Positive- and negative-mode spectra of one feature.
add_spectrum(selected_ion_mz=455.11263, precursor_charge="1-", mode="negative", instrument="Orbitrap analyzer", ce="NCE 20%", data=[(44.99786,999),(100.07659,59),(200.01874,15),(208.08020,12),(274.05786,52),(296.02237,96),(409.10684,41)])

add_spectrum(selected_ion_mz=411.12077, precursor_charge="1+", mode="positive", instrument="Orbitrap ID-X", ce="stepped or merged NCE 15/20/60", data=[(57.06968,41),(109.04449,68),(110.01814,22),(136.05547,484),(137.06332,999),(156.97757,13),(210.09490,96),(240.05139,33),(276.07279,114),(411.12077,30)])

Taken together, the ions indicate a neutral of 410.1144 from 455.11263 as [M+HCOO]-, 410.1135 from 411.12077 as [M+H]+.
Top-ranked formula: C19H23FN2O3S2. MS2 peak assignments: from the [M+HCOO]- precursor, 409.10684 C19H22FN2O3S2-; 296.02237 C13H11FNO2S2-; 274.05786 C11H16NO3S2-; 100.07659 C5H10NO-. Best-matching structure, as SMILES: CC(C)(C)C(=O)NCCc1ccc(S(=O)(=O)N2CCc3cc(F)ccc32)s1.
